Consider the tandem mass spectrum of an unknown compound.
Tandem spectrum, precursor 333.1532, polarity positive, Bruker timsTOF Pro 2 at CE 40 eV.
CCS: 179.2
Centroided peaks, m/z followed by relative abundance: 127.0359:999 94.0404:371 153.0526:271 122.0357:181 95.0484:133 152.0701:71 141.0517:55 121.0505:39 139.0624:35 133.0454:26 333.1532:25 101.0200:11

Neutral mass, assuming [M+H]+: 333.1532 - 1.0073 = 332.1459 Da.
Accurate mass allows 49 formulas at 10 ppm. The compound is C17H18F2N4O (+3.2 ppm, 10 rings plus double bonds).
Major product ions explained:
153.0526 C9H7F2+, loss of C8H12N4O
152.0701 C6H8N4O+, loss of C11H11F2
127.0359 C7H5F2+, loss of C10H14N4O
122.0357 C5H4N3O+, loss of C12H15F2N
94.0404 C4H4N3+, loss of C13H15F2NO
Structural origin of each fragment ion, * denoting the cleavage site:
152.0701 *CNC(=O)c1nccnc1N
122.0357 *C(=O)c1nccnc1N
94.0404 *c1nccnc1N
These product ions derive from Nc1nccnc1C(=O)NCC1(c2c(F)cccc2F)CCCC1, molecular formula C17H18F2N4O.
